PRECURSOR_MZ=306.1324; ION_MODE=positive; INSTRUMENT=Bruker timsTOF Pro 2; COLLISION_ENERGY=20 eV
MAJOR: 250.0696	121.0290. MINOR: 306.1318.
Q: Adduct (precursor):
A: [M+H]+
Q: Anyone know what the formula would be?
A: C14H18F3NO3
Q: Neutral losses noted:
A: C4H8 (butene) to 250.0696
Q: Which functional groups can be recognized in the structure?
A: amide, alcohol, benzene ring, trifluoromethyl
Q: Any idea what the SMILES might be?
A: CC(C)(C)Oc1ccc(C(=O)NCC(O)C(F)(F)F)cc1
